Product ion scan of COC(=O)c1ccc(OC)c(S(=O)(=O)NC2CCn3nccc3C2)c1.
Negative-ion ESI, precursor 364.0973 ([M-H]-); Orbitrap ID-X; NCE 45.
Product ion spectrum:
63.962 15 O2S-
64.970 10 HO2S-
77.965 17 NO2S-
79.980 9 H2NO2S-
81.045 100 C4H5N2-
106.040 16 C5H4N3-
121.028 11 C7H5O2-
134.071 35 C7H8N3-
135.032 8
148.039 9
150.018 6
150.031 10
150.055 13
165.042 33
166.026 5
199.006 6
212.001 85 C8H6NO4S-
214.016 17 C8H8NO4S-
215.081 28
244.027 67
